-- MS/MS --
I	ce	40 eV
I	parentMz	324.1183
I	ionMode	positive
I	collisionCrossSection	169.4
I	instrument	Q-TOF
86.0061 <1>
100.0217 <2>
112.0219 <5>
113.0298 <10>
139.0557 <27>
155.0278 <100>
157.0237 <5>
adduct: [M+H]+
candidate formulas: C10H21F3NO5P (+0.2 ppm), C15H18FN3O2S (+2.0 ppm), C17H16F3NO2 (-7.1 ppm); 54 CHNOPSFCl formulas within 10 ppm
formula: C15H18FN3O2S
precursor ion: C15H19FN3O2S+
name: 1-[(3-fluoro-4-methoxyphenyl)methyl]-1-methyl-3-[(4-methyl-1,3-thiazol-5-yl)methyl]urea
smiles: COc1ccc(CN(C)C(=O)NCc2scnc2C)cc1F
